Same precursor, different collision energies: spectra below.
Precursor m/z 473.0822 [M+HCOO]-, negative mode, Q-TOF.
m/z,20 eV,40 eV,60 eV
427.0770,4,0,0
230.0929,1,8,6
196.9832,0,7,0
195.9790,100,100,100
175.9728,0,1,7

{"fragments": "195.9790 C6H2ClF3NO-", "formula": "C18H16ClF3N4O3", "smiles": "O=C(NCCOc1ncc(C(F)(F)F)cc1Cl)c1ccnc(NC(=O)C2CC2)c1"}
